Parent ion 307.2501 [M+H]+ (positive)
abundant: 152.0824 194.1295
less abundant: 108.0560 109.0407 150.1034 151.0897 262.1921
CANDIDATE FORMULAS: C15H35N2O2P (-2.6 ppm), C17H30N4O (+2.8 ppm), C16H35ClN2O (-3.2 ppm), C16H34O5 (+7.2 ppm), C10H27FN10 (+7.9 ppm); 7 CHNOPSFCl formulas within 10 ppm
FORMULA: C17H30N4O
PRECURSOR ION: C17H31N4O+
SMILES: Cc1cc(C(=O)N(CCN(C)C)C2CCCC2)nn1C(C)C
INSTRUMENT: Bruker timsTOF Pro 2
COLLISION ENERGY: 40 eV
CCS: 179.4
